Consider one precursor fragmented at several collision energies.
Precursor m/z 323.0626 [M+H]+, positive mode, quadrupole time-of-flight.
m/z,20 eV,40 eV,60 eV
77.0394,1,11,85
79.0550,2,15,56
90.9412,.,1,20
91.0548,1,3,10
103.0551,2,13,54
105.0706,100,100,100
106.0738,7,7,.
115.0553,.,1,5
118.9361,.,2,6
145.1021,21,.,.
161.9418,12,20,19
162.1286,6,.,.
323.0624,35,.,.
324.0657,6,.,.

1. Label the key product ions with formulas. 161.9418 C4HClNO2S+, 145.1021 C11H13+, 105.0706 C8H9+, 103.0551 C8H7+, 79.0550 C6H7+, 77.0394 C6H5+
2. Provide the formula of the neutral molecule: C15H15ClN2O2S
3. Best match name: 4-chloro-3-hydroxy-N-(2-phenylethyl)-N-(prop-2-en-1-yl)-1,2-thiazole-5-carboxamide
4. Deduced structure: C=CCN(CCc1ccccc1)C(=O)c1snc(O)c1Cl
